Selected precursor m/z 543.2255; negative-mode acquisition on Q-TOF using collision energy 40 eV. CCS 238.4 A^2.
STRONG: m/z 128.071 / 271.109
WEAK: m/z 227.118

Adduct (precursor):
[2M-H]-
State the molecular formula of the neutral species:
C15H16N2O3
What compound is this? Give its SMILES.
O=C(O)C1CCCN(C(=O)c2c[nH]c3ccccc23)C1
